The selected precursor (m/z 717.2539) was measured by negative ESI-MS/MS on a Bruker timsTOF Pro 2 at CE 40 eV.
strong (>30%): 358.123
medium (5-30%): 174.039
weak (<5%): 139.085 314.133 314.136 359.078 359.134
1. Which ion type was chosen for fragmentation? [2M-H]-
2. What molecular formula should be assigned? C18H21N3O3S
3. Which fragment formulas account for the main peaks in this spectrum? 358.123 C18H20N3O3S-; 174.039 C10H8NS-
4. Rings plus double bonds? 10
5. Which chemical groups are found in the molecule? carboxylic acid, lactam, tertiary amine, benzene ring, piperazine, thiazole
6. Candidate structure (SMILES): CC(C)C1C(=O)NCCN1Cc1csc(-c2cccc(C(=O)O)c2)n1
